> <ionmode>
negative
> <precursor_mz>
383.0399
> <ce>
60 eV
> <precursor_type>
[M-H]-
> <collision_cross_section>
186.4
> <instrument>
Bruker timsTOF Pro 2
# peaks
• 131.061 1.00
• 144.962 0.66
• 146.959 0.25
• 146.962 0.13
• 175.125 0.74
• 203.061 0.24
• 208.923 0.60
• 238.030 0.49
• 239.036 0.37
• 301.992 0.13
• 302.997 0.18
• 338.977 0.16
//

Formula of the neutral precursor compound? C17H18Cl2N2O2S. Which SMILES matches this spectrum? CC(C)N1Cc2cccc(NS(=O)(=O)c3ccc(Cl)cc3Cl)c2C1.
